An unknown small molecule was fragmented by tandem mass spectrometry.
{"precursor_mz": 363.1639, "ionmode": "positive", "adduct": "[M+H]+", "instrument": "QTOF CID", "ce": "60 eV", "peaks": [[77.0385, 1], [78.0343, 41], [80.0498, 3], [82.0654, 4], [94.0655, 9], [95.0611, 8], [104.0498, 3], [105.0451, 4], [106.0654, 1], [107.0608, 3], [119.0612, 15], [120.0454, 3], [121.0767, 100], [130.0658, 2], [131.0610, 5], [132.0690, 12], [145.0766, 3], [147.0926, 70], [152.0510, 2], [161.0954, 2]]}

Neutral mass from [M+H]+: 363.1639 - 1.0073 = 362.1566 Da.
Of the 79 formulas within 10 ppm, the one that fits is C18H20F2N4O2 (+3.3 ppm, RDBE 10).
Going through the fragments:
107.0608 C6H7N2+, loss of C12H14F2N2O2
105.0451 C6H5N2+, loss of C12H16F2N2O2
104.0498 C7H6N+, loss of C11H15F2N3O2
94.0655 C6H8N+, loss of C12H13F2N3O2
82.0654 C5H8N+, loss of C13H13F2N3O2
78.0343 C5H4N+, loss of C13H17F2N3O2
Fragment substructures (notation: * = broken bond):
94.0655 *Nc1ccccc1*
78.0343 *c1ccccn1
The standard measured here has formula C18H20F2N4O2 and structure O=C(CN1CCN(c2ccccn2)CC1)Nc1ccccc1OC(F)F.
